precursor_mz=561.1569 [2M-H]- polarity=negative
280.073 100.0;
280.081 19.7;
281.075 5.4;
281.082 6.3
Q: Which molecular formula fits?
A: C14H16ClNO3
Q: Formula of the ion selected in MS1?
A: C28H31Cl2N2O6-
Q: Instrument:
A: Bruker timsTOF Pro 2
Q: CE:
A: 20 eV
Q: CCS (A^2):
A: 229.4
